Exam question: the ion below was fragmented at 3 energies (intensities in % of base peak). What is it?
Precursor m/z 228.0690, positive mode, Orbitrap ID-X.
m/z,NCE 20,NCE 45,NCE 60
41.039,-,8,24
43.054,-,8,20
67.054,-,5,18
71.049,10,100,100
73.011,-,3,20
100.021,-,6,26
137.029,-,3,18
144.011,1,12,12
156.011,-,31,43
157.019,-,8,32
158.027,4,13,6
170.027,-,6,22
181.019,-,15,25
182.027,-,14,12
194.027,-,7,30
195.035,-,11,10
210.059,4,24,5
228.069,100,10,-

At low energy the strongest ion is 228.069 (C10H14NO3S+), but at high energy 71.049 (C4H7O+) outgrows it.
ADDUCT: [M+H]+
FORMULA: C10H13NO3S
SMILES: Cc1nc(C2CCCOC2)sc1C(=O)O
NAME: 4-methyl-2-(oxan-3-yl)-1,3-thiazole-5-carboxylic acid
